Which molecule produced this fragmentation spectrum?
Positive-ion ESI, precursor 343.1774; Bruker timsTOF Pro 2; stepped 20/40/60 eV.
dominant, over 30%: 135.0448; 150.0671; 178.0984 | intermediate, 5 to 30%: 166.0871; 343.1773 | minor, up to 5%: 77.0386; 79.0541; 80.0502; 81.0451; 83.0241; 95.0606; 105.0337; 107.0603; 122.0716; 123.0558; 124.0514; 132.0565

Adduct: [M+H]+
Formula: C18H22N4O3
Smiles: CN(Cc1ccc2c(c1)OCO2)C(=O)Nc1cc(C2CCC2)nn1C
